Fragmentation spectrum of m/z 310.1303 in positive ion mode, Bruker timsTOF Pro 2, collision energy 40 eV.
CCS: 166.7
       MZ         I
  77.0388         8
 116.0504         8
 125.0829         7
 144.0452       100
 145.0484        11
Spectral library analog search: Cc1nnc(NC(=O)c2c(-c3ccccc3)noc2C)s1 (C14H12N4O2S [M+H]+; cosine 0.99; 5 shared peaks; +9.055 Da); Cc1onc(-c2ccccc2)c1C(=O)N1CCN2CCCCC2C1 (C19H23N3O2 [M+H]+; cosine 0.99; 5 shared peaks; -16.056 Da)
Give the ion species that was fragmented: [M+H]+
Exact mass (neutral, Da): 309.1226
Formulas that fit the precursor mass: C9H20F4N3O2P (+0.3 ppm), C16H15N5O2 (+1.5 ppm), C11H18F3N5S (-1.5 ppm), C13H19ClF3N3 (+3.4 ppm), C10H19F4NO5 (+10.0 ppm); 32 CHNOPSFCl formulas within 10 ppm
So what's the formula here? C16H15N5O2
Structurally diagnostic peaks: 77.0388 = phenyl
Give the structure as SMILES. c1(NC(=O)c2c(-c3ccccc3)noc2C)nncn1C1CC1
